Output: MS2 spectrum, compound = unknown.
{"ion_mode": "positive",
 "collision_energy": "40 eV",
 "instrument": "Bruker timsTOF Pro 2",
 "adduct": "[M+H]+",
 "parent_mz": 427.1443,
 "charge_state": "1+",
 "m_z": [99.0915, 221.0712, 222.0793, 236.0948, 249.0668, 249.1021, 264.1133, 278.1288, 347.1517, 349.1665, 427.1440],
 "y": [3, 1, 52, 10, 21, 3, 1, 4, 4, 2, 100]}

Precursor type [M+H]+; M(neutral) = 427.1443 - 1.0073 = 426.1370 Da.
Taking C21H22N4O4S from the 226 candidates at 10 ppm (+2.0 ppm error, RDBE 13).
The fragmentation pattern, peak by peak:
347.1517 C20H19N4O2+, loss of CH4O2S
278.1288 C17H16N3O+, loss of C4H7NO3S
249.0668 C15H9N2O2+, loss of C6H14N2O2S
99.0915 C5H11N2+, loss of C16H12N2O4S
Cleavage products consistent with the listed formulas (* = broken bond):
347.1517 *N1CCCN(C(=O)c2ccc(-n3cnc4ccccc4c3=O)cc2)CC1
249.0668 *C(=O)c1ccc(-n2cnc3ccccc3c2=O)cc1
99.0915 *N1CCCN(*)CC1
The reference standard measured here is 3-[4-(4-methanesulfonyl-1,4-diazepane-1-carbonyl)phenyl]-3,4-dihydroquinazolin-4-one, C21H22N4O4S, CS(=O)(=O)N1CCCN(C(=O)c2ccc(-n3cnc4ccccc4c3=O)cc2)CC1.
